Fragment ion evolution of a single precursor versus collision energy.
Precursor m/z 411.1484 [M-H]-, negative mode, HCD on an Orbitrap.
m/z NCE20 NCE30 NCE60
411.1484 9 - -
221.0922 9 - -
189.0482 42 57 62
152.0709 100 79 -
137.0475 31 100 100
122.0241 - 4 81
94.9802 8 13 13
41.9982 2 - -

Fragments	189.0482 C10H9N2S-
Formula	C21H24N4O3S
Smiles	COc1cccc(NC(=O)NCCn2nc(-c3ccsc3)cc2C2CC2)c1OC
